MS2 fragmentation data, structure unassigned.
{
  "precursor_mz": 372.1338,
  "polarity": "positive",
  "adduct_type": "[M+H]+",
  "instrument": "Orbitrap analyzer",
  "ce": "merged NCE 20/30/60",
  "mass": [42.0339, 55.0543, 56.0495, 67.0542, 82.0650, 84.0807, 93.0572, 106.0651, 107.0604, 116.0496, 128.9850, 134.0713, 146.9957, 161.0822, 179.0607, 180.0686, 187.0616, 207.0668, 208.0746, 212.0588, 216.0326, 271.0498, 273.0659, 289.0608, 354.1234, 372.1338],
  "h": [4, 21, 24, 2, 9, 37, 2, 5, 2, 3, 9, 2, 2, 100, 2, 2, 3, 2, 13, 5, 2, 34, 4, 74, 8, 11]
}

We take [M+H]+, so the intact neutral weighs 372.1338 - 1.0073 = 371.1265 Da.
Considering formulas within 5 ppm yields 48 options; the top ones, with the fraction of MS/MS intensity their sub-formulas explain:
C12H15F2N9O3 -0.2 ppm, 96%
C10H17F4N9S +0.4 ppm, 83%
C14H21N5O5S +0.5 ppm, 95%
C17H18ClN7O +1.0 ppm, 100%
C13H19FN7O3P -1.6 ppm, 90%
Note: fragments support C17H18ClN7O best. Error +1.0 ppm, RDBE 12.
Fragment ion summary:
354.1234 C17H17ClN7+, loss of water (H2O)
289.0608 C12H10ClN6O+, loss of C5H9N
271.0498 C12H8ClN6+, loss of C5H11NO
161.0822 C8H9N4+, loss of C9H10ClN3O
128.9850 C4H2ClN2O+, loss of C13H17N5
84.0807 C5H10N+, loss of C12H9ClN6O; tetrahydropyridinium (piperidine type)
82.0650 C5H8N+, loss of C12H11ClN6O
56.0495 C3H6N+, loss of C14H13ClN6O
55.0543 C4H7+, loss of C13H12ClN7O
Possible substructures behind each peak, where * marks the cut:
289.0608 *n1cc(Cl)c(C(=O)Nc2cn[nH]c2-c2ccccn2)n1
161.0822 *Nc1cn[nH]c1-c1ccccn1
128.9850 *C(=O)c1nn(*)cc1Cl
84.0807 *C1CCNCC1
Verdict: O=C(Nc1cn[nH]c1-c1ccccn1)c1nn(C2CCNCC2)cc1Cl (formula C17H18ClN7O).
Class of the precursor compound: Carboxylic acid derivatives
